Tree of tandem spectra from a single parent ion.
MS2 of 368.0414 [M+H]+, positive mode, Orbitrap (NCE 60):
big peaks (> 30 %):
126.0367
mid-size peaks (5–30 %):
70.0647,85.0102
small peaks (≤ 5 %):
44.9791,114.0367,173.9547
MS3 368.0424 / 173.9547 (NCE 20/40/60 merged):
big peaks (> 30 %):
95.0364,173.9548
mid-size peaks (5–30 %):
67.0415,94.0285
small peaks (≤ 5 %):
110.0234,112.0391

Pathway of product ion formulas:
C15H19BrN3OS+, minus C10H14N2S gives C5H5BrNO+
Question: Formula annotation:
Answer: C15H18BrN3OS
Question: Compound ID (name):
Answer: 3-bromo-4-({1-[(2,4-dimethyl-1,3-thiazol-5-yl)methyl]pyrrolidin-3-yl}oxy)pyridine
Question: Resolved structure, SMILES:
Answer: Cc1nc(C)c(CN2CCC(Oc3ccncc3Br)C2)s1
